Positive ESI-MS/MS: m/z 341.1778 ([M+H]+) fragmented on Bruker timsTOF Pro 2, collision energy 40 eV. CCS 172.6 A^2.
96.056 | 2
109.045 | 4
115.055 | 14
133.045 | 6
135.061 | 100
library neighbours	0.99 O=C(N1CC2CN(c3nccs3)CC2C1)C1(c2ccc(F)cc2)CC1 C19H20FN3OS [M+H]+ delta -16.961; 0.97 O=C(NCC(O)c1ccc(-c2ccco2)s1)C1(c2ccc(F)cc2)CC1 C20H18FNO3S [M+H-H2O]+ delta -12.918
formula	C19H21FN4O
diagnostic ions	109.045 = fluorobenzyl
smiles	O=C(N1CCC(Nc2cccnn2)CC1)C1(c2ccc(F)cc2)CC1
